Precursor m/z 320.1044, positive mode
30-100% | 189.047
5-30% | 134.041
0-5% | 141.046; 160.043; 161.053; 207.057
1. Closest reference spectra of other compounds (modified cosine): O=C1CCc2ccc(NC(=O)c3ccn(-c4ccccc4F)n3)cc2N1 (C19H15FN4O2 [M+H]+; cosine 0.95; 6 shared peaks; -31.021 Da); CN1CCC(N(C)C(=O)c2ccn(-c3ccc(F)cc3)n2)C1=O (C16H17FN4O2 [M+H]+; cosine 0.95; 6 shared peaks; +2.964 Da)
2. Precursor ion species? [M+H]+
3. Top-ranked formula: C15H14FN3O4
4. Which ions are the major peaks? 189.047 C10H6FN2O+
5. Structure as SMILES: C1(C(=O)O)CN(C(=O)c2ccn(-c3ccccc3F)n2)CCO1
6. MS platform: Bruker timsTOF Pro 2
7. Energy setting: 40 eV
8. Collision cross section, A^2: 168.8
